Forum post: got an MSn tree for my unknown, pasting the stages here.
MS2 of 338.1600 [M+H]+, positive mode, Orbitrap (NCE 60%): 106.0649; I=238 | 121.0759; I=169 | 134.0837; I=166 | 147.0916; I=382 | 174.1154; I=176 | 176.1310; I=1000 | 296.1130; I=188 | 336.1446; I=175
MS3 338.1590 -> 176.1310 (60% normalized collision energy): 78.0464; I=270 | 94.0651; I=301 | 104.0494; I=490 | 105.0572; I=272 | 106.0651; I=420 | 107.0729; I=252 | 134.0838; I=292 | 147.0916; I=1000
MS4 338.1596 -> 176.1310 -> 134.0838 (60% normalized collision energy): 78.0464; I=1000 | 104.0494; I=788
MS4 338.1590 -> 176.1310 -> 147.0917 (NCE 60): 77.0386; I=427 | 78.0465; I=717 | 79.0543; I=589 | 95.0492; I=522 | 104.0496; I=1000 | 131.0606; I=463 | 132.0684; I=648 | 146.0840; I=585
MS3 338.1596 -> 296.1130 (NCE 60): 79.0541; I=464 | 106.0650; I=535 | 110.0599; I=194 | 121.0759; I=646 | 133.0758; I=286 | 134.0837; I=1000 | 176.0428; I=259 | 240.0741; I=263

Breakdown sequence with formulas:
C16H19F3N5+ -(C3H6)-> C13H13F3N5+
Question: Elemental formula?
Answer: C16H18F3N5
Question: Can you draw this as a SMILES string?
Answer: FC(F)(F)c1ccnc(NCc2cc(C)nc(N3CCCC3)c2)n1
